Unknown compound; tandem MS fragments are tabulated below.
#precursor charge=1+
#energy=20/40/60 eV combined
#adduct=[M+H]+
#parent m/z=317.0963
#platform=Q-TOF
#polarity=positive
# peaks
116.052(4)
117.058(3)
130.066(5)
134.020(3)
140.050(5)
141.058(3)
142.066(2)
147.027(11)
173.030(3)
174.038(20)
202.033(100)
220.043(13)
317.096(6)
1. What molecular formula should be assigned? C16H16N2O3S
2. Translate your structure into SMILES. Cc1ccccc1-c1nc(C(=O)N(CC(=O)O)C2CC2)cs1
3. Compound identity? 2-{N-cyclopropyl-1-[2-(2-methylphenyl)-1,3-thiazol-4-yl]formamido}acetic acid
